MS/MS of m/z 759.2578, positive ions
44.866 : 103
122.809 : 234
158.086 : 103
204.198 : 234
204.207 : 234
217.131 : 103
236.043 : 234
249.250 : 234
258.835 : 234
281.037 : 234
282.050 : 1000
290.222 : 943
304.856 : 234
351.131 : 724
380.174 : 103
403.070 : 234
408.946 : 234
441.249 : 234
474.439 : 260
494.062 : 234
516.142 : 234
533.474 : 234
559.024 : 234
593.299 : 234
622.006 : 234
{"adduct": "[2M+Na]+", "neutral_mass": "368.1348", "formula": "C18H19F3N2O3", "precursor_ion": "C36H38F6N4NaO6+", "smiles": "Cc1cc(CC(=O)N2CC(c3cccc(C(F)(F)F)c3)OCC2C)no1", "instrument": "Bruker timsTOF Pro 2", "collision_energy": "60 eV", "ccs": "244.8"}
